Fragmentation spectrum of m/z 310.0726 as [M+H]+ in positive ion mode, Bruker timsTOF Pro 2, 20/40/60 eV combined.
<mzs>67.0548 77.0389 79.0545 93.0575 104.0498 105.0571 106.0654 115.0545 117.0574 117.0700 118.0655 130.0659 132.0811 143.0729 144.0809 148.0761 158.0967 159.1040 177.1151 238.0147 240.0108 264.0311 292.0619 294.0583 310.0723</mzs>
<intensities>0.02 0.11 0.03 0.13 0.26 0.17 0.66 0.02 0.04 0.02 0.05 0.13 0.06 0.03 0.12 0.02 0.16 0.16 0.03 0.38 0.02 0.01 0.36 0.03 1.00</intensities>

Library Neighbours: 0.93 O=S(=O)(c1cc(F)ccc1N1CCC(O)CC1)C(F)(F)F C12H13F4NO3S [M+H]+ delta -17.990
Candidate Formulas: C12H14F3NO3S (+2.2 ppm), C17H12ClN3O (-5.1 ppm), C6H15F3N5O2PS (+5.5 ppm), C11H16FNO6S (-9.4 ppm); 58 CHNOPSFCl formulas within 10 ppm
Formula: C12H14F3NO3S
Fragments: 292.0619 C12H13F3NO2S+, 238.0147 C8H7F3NO2S+, 159.1040 C11H13N+, 158.0967 C11H12N+, 106.0654 C7H8N+, 105.0571 C7H7N+, 104.0498 C7H6N+, 93.0575 C6H7N+
Groups: sulfone; alcohol; aniline nitrogen; benzene ring; piperidine; trifluoromethyl
Smiles: O=S(=O)(c1ccccc1N1CCC(O)CC1)C(F)(F)F
